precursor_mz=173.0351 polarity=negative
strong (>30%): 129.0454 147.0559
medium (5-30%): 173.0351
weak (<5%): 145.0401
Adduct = [M-H]-
Formula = C9H6N2O2
Name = Quinoxaline-6-carboxylic acid
Smiles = O=C(O)c1ccc2nccnc2c1
Instrument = Orbitrap ID-X
Collision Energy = 30% (normalized)
